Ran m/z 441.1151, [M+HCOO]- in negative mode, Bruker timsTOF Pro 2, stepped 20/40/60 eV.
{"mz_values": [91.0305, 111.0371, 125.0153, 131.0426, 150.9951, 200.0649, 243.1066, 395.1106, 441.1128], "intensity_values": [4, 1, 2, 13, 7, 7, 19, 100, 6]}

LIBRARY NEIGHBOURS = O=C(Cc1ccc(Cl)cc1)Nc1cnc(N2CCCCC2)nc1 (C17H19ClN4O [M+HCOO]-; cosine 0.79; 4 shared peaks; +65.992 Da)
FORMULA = C18H19ClF2N4O2
FRAGMENTS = 395.1106 C18H18ClF2N4O2-; 243.1066 C10H13F2N4O-; 150.9951 C8H4ClO-; 131.0426 C5H5F2N2-; 91.0305 C5H3N2-
NEUTRAL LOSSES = CH2O2 (formic acid from the adduct) to 395.1106
RDBE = 10
SMILES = Cn1cc(C(=O)N2CCN(C(=O)Cc3ccc(Cl)cc3)CC2)c(C(F)F)n1
NAME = 2-(4-chlorophenyl)-1-{4-[3-(difluoromethyl)-1-methyl-1H-pyrazole-4-carbonyl]piperazin-1-yl}ethan-1-one
